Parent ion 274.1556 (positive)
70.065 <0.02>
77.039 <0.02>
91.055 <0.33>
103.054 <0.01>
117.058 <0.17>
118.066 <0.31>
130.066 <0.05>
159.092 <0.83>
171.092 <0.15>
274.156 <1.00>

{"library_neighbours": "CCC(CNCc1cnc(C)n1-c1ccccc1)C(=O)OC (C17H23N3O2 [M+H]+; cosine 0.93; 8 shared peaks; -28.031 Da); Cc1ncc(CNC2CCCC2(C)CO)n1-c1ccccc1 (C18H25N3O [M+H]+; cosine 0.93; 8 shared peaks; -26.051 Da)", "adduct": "[M+H]+", "neutral_mass": "273.1477", "formula": "C15H19N3O2", "diagnostic_ions": "77.039 = phenyl", "smiles": "c1ccccc1-n1c(CNCC2COCO2)cnc1C", "instrument": "Bruker timsTOF Pro 2", "collision_energy": "stepped 20/40/60 eV", "ccs": "163.4"}
